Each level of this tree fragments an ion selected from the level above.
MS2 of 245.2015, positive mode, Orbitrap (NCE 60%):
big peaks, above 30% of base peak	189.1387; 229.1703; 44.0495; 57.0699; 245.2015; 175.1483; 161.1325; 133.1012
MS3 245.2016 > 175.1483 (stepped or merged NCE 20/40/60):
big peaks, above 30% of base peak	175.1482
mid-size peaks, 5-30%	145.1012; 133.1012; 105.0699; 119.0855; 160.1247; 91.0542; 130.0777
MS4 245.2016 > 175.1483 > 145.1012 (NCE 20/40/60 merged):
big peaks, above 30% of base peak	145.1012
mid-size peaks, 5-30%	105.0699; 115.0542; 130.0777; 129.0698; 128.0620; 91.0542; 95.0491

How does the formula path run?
C16H25N2+ -(C3H6N2)-> C13H19+ -(C2H6)-> C11H13+
{"adduct": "[M+H]+", "formula": "C16H24N2", "class": "Benzene and substituted derivatives / Phenylpropanes", "name": "xylometazoline", "smiles": "Cc1cc(C(C)(C)C)cc(C)c1CC1=NCCN1"}
